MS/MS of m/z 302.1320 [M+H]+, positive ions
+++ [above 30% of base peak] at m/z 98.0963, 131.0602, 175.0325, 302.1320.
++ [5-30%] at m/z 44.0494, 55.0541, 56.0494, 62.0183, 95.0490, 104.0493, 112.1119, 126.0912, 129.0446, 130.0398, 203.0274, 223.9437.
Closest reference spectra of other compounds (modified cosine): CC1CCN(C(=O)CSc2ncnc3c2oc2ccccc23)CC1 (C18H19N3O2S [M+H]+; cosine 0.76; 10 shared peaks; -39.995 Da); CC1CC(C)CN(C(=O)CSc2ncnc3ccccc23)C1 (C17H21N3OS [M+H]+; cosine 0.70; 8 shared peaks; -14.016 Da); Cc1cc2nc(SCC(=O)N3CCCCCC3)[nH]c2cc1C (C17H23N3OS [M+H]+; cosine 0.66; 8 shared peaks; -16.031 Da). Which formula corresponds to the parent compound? C16H19N3OS. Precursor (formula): C16H20N3OS+. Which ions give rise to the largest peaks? 203.0274 C10H7N2OS+, 175.0325 C9H7N2S+, 131.0602 C8H7N2+, 129.0446 C8H5N2+, 98.0963 C6H12N+, 56.0494 C3H6N+, 55.0541 C4H7+, 44.0494 C2H6N+. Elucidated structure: O=C(CSc1ncnc2ccccc12)N1CCCCCC1. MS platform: Orbitrap ID-X, MSn scans merged into one pseudo-MS2. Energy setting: stepped or merged NCE 20/40/45/60.
